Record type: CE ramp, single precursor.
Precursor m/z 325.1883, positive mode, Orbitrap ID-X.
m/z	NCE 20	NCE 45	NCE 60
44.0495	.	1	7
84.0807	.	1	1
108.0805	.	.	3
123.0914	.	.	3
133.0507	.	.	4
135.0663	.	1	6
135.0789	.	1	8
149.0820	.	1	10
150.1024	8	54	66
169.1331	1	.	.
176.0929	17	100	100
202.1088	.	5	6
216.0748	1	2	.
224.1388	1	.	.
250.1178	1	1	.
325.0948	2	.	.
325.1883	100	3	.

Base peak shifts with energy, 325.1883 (C16H21N8+) first, then 176.0929 (C8H10N5+) at the top of the ramp.
Question: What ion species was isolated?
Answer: [M+H]+
Question: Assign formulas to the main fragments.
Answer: 176.0929 C8H10N5+, 150.1024 C8H12N3+
Question: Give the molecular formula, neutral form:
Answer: C16H20N8
Question: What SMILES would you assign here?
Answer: CCc1cnc(N2CCN(c3ncnc4c3ncn4C)CC2)nc1
Question: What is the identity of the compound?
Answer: 6-[4-(5-ethylpyrimidin-2-yl)piperazin-1-yl]-9-methyl-9H-purine
